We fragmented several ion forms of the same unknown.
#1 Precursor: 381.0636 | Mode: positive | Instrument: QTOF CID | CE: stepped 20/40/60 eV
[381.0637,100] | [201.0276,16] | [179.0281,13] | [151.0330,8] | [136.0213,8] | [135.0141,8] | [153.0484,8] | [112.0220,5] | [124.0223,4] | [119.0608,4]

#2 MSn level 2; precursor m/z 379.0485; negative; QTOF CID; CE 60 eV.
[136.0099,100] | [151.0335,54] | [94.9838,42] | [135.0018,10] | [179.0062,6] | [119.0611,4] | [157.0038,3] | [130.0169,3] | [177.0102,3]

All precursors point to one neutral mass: 380.0563 from 381.0636 as [M+H]+; 380.0558 from 379.0485 as [M-H]-.
Provide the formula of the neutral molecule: C16H11F3N4O2S
Write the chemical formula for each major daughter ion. from the [M+H]+ precursor, 201.0276 C8H4F3N2O+; 153.0484 C7H9N2S+; 136.0213 C7H6NS+; 119.0608 C7H7N2+
Which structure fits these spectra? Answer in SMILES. Cc1nn(C)c2sc(C(=O)Nc3ccc4oc(C(F)(F)F)nc4c3)cc12
